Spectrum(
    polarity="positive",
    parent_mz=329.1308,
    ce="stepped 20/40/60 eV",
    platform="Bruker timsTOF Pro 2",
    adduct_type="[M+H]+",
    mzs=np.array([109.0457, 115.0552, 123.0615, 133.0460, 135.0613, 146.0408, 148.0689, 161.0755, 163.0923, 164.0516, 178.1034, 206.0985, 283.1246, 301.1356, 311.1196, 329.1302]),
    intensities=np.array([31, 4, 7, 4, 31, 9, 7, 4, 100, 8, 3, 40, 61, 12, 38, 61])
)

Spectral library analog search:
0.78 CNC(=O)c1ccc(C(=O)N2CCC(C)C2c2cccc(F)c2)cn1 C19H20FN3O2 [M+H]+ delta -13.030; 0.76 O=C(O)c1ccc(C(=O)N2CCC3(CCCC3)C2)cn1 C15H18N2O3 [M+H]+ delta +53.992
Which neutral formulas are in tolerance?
C15H18F2N2O4 (+0.2 ppm), C12H19F3N2O5 (-3.3 ppm), C18H17FN2O3 (+3.7 ppm), C15H22Cl2N4 (+4.2 ppm), C17H25ClO2S (-8.7 ppm); 60 CHNOPSFCl formulas within 10 ppm
Elemental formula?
C18H17FN2O3
The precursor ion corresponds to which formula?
C18H18FN2O3+
Which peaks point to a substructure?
109.0457 = fluorobenzyl
Which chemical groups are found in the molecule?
carboxylic acid; amide; benzene ring; pyridine; pyrrolidine; aryl fluoride
Can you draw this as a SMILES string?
CC1CC(c2ccc(F)cc2)CN1C(=O)c1ccc(C(=O)O)nc1
Compound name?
5-[4-(4-fluorophenyl)-2-methylpyrrolidine-1-carbonyl]pyridine-2-carboxylic acid
